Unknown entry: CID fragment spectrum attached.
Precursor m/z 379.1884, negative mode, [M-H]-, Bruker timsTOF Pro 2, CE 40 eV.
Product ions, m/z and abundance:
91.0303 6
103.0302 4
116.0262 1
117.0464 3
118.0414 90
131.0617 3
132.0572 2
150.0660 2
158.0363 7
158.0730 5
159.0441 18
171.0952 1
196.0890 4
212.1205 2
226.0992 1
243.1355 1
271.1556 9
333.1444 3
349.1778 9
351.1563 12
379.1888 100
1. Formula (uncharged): C20H24N6O2
2. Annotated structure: Cn1cnc(C(=O)N2CCC(C3OCCC3Nc3ccc(C#N)cn3)CC2)c1
